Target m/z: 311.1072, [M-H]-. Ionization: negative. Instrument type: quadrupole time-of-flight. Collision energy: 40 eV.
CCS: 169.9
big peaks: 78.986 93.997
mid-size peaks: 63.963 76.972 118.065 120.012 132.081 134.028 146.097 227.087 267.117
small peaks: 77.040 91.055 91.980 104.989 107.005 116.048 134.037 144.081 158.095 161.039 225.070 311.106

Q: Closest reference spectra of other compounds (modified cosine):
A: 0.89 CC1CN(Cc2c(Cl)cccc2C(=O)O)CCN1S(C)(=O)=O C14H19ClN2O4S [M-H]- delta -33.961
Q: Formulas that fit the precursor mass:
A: C14H20N2O4S (+0.3 ppm), C12H22FO6P (+2.2 ppm), C11H21FN2O5S (-3.3 ppm); 51 CHNOPSFCl formulas within 10 ppm
Q: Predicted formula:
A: C14H20N2O4S
Q: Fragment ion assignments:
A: 118.065 C8H8N-, 93.997 CH4NO2S-, 78.986 CH3O2S-
Q: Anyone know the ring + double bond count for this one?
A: 6
Q: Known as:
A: 2-{[(3R)-4-methanesulfonyl-3-methylpiperazin-1-yl]methyl}benzoic acid
Q: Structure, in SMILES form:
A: CC1CN(Cc2ccccc2C(=O)O)CCN1S(C)(=O)=O
